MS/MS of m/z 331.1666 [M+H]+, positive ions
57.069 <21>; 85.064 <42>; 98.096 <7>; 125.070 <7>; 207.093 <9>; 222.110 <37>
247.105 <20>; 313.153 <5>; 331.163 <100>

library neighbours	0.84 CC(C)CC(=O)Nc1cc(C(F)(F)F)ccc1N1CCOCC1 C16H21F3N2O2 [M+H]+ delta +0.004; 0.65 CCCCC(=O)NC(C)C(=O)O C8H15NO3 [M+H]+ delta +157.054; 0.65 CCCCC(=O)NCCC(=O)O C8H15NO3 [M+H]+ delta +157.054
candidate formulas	C19H18N6 (+0.1 ppm), C16H27O5P (-0.9 ppm), C18H28ClFS (+2.7 ppm), C18H22F4O (-4.1 ppm); 26 CHNOPSFCl formulas within 5 ppm
formula	C19H18N6
precursor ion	C19H19N6+
diagnostic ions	57.069 = butyl cation
groups	pyridine, piperidine, pyrazole
smiles	c1cnc2nc(C3CCN(c4nccn5nccc45)CC3)ccc2c1
instrument	Orbitrap ID-X
collision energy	20% (normalized)
